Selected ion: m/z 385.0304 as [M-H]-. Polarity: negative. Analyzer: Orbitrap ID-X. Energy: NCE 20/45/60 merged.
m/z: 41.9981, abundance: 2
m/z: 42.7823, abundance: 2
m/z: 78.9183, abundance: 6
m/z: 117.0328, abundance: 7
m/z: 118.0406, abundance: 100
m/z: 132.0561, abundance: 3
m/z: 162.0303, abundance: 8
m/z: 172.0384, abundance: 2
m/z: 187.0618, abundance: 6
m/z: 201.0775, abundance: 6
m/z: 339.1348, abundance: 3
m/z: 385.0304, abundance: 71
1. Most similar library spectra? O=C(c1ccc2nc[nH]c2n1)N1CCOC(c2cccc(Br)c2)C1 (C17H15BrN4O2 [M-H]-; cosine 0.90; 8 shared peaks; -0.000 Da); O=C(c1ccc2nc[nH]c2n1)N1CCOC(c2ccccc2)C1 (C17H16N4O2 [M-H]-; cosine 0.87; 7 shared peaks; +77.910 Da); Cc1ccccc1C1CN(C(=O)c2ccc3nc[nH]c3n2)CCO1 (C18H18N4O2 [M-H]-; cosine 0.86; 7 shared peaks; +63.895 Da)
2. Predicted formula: C17H15BrN4O2
3. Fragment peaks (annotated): 201.0775 C10H9N4O-, 187.0618 C9H7N4O-, 118.0406 C6H4N3-, 117.0328 C6H3N3-, 78.9183 Br-
4. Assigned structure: c1cc(C(=O)N2CCOC(c3ccc(Br)cc3)C2)nc2nc[nH]c12
